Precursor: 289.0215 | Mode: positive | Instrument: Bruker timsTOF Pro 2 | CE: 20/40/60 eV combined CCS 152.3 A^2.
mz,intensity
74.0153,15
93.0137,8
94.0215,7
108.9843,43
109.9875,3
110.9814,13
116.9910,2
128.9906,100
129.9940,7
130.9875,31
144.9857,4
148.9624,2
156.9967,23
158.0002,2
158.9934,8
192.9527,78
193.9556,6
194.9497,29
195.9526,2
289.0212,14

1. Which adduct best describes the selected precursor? [M+H-CH3OH]+
2. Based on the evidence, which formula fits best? C12H14ClFN2O3S
3. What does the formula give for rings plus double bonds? 6
4. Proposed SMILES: COCCN(CCC#N)S(=O)(=O)c1cccc(Cl)c1F
